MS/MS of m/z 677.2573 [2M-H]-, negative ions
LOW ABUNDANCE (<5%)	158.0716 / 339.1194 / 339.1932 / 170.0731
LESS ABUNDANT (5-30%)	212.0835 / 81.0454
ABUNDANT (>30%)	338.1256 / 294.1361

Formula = C17H17N5O3
Fragments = 338.1256 C17H16N5O3-; 294.1361 C16H16N5O-; 212.0835 C12H10N3O-
Smiles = Cc1cnn(CCC(=O)Nc2cccc(-n3ccc(C(=O)O)n3)c2)c1
Instrument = Bruker timsTOF Pro 2
Collision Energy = stepped 20/40/60 eV
Ccs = 270.8
